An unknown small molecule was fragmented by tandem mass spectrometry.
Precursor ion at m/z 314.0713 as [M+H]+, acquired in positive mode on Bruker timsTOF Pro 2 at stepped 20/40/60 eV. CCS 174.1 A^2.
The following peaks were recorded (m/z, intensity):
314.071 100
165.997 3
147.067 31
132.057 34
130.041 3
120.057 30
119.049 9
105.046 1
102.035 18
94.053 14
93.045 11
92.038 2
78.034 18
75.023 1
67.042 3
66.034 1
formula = C14H11N5O2S
groups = nitrile, sulfonamide, benzene ring, pyridine
smiles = N(Cc1nnc2ccccn12)S(=O)(=O)c1ccc(C#N)cc1
